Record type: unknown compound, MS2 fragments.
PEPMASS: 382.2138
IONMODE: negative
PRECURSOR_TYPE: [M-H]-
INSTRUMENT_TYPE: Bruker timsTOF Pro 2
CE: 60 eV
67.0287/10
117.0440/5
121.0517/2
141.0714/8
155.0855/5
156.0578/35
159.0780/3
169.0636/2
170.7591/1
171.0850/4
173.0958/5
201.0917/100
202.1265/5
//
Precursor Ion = C22H28N3O3-
Fragments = 201.0917 C13H13O2-, 156.0578 C9H6N3-, 155.0855 C12H11-, 141.0714 C11H9-, 67.0287 C3H3N2-
Formula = C22H29N3O3
Rdbe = 10
Groups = amide; alcohol; benzene ring; imidazole
Smiles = C1C(Cn2ccnc2)CC(O)C1NC(=O)C1(c2ccccc2C)CCOCC1
Name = rac-N-[(1R,2R)-2-hydroxy-4-[(1H-imidazol-1-yl)methyl]cyclopentyl]-4-(2-methylphenyl)oxane-4-carboxamide
